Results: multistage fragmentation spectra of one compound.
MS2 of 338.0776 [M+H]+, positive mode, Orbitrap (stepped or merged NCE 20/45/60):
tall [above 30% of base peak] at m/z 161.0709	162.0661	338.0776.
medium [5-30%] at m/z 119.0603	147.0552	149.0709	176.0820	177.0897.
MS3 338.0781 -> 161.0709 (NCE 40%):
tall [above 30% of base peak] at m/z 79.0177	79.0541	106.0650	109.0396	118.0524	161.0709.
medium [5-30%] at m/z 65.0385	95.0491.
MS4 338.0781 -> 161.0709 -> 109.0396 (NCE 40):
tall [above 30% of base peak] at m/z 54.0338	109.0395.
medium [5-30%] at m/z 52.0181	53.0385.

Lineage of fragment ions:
C12H15F3N3O3S+ -(C3H6F3NO2S)-> C9H9N2O+ -(C4H4)-> C5H5N2O+
Assigned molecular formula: C12H14F3N3O3S. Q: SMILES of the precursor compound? Cn1nccc1-c1ccc(CNS(=O)(=O)CCC(F)(F)F)o1.
